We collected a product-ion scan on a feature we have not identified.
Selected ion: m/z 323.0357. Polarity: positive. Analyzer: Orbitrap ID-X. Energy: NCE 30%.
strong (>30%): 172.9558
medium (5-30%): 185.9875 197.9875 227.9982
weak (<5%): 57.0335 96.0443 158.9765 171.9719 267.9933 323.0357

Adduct [M+H]+ -> M = 323.0357 - 1.0073 = 322.0284 Da
Filtering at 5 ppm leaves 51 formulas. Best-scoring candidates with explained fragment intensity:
C10H9ClF2N4O4 +1.2 ppm, 100%
C9H9F2N4O5P +1.7 ppm, 100%
C15H12Cl2N2O2 +2.6 ppm, 100%
Candidate C15H12Cl2N2O2 preferred (+2.6 ppm, RDBE 10); candidates such as C10H9ClF2N4O4 achieve the same coverage only with more heteroatom kinds.
Consistent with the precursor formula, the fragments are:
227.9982 C10H8Cl2NO+, loss of C5H5NO
197.9875 C9H6Cl2N+, loss of C6H7NO2
185.9875 C8H6Cl2N+, loss of C7H7NO2
172.9558 C7H3Cl2O+, loss of C8H10N2O
171.9719 C7H4Cl2N+, loss of C8H9NO2
57.0335 C3H5O+, loss of C12H8Cl2N2O
We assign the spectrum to 4-{[1-(2,4-dichlorobenzoyl)azetidin-3-yl]oxy}pyridine, formula C15H12Cl2N2O2, SMILES O=C(c1ccc(Cl)cc1Cl)N1CC(Oc2ccncc2)C1.
